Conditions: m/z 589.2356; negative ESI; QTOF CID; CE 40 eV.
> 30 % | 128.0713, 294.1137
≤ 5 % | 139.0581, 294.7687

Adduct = [2M-H]-
Formula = C15H18FNO4
Fragments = 128.0713 C6H10NO2-
Smiles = COc1ccc(CC(=O)N2CCC(C)(C(=O)O)C2)cc1F
